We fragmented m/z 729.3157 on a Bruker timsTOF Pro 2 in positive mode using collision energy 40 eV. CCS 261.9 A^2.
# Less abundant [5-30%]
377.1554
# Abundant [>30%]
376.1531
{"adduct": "[2M+Na]+", "formula": "C21H23NO4", "rdbe": "11"}
